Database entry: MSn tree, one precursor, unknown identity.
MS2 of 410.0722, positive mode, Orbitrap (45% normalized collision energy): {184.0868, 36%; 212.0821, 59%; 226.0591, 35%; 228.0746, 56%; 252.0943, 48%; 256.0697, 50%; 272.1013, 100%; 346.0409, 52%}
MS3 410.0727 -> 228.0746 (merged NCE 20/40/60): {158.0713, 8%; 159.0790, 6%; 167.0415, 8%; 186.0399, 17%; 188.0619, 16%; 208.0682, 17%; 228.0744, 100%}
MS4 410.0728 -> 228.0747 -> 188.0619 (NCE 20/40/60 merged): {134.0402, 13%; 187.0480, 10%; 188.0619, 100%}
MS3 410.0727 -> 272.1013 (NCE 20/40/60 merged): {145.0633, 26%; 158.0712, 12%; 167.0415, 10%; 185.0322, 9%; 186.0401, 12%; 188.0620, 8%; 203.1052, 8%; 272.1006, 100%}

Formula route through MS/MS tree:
C14H16F3N3O6P+ -(C2H3O5P)-> C12H13F3N3O+
adduct: [M+H]+
formula: C14H15F3N3O6P
name: Fanapanel
smiles: C1COCCN1c1cc2c(cc1C(F)(F)F)[nH]c(=O)c(=O)n2CP(=O)(O)O
